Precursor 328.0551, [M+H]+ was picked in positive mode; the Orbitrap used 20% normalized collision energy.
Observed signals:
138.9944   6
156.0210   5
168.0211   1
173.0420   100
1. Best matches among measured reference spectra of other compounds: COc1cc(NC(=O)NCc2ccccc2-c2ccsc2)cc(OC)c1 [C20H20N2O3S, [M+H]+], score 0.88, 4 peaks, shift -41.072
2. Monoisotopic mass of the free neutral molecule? 327.0485
3. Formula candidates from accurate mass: C18H14ClNOS (-2.0 ppm), C8H14FN5O4S2 (+2.1 ppm), C11H13F4N3S2 (-2.7 ppm), C13H11F2N3O3S (-3.3 ppm), C12H19Cl2NO3S (+4.8 ppm); 41 CHNOPSFCl formulas within 5 ppm
4. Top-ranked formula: C18H14ClNOS
5. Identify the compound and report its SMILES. O=C(NCc1ccccc1-c1ccsc1)c1cccc(Cl)c1
